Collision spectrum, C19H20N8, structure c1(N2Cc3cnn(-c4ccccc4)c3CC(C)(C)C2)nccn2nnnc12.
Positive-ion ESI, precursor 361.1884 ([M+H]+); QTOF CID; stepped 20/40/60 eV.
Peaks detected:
5 to 30%: m/z 110.072	117.061	130.066	147.067	154.065	155.063	156.069	157.077	161.083	162.091	182.074	211.124	213.139	238.134
over 30%: m/z 96.056	144.081	171.092	333.183	361.189
